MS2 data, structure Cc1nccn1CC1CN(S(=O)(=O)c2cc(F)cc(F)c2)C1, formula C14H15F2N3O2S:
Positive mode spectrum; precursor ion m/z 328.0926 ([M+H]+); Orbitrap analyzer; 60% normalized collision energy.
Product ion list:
41.0387 / 0.05; 67.0417 / 0.02; 68.0495 / 0.05; 82.0652 / 0.14; 83.0605 / 0.17; 95.0606 / 0.06; 96.0684 / 0.02; 111.0243 / 0.04; 121.0764 / 0.03; 123.0920 / 1.00; 131.0307 / 0.12; 141.0263 / 0.26; 176.9825 / 0.03
